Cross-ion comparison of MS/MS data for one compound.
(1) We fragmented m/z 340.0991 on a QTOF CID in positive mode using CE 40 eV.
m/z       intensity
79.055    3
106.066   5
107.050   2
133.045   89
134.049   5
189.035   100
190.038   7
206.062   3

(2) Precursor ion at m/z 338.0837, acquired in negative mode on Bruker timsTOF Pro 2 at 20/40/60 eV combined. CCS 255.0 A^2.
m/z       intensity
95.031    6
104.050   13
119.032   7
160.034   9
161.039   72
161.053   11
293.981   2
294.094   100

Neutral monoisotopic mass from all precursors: 339.0918 from 340.0991 as [M+H]+, 339.0910 from 338.0837 as [M-H]-.
Formula: C19H14FNO4
Fragments: from the [M+H]+ precursor, 189.035 C11H6FO2+, 133.045 C9H6F+
Smiles: c1cccc(C(NC(=O)c2ccc(-c3ccc(F)cc3)o2)C(=O)O)c1
Name: 2-{[5-(4-fluorophenyl)furan-2-yl]formamido}-2-phenylacetic acid
